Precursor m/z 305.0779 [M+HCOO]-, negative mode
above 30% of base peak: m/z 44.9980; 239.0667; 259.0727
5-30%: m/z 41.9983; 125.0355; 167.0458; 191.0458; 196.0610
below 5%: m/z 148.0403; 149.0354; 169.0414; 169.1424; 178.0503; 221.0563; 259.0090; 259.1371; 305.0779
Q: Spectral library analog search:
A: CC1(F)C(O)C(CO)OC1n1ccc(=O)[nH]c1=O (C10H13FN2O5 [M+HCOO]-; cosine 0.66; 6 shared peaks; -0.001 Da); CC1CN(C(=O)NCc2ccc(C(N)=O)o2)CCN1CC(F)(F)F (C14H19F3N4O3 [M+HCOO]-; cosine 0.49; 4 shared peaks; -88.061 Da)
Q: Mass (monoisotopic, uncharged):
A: 260.0808
Q: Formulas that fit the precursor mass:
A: C13H12N2O4 (0.0 ppm), C8H13ClN6O2 (+3.3 ppm), C8H15F3N2O2S (-3.6 ppm), C7H18Cl2N4O2 (-3.8 ppm), C10H13FN2O5 (-4.4 ppm); 12 CHNOPSFCl formulas within 5 ppm
Q: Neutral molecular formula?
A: C10H13FN2O5
Q: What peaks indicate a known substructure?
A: 41.9983 = cyanate
Q: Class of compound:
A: Pyrimidine nucleosides / Pyrimidine 2-deoxyribonucleosides
Q: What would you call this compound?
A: Clevudine
Q: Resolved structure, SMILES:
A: Cc1cn(C2OC(CO)C(O)C2F)c(=O)[nH]c1=O
Q: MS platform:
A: Orbitrap ID-X
Q: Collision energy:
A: NCE 20%
